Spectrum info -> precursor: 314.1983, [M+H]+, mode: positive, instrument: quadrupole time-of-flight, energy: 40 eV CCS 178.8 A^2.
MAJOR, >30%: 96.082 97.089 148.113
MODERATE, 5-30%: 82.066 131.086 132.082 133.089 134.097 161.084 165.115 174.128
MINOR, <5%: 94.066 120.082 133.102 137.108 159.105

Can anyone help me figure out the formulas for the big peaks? 165.115 C8H13N4+; 161.084 C8H9N4+; 148.113 C10H14N+; 133.089 C9H11N+; 132.082 C9H10N+; 97.089 C6H11N+; 96.082 C6H10N+; 82.066 C5H8N+
Best-fit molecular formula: C17H23N5O
Sum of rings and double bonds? 9
Report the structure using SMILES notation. Cc1ccc(NC(=O)C(C)N2CCC(n3ccnn3)C2)c(C)c1
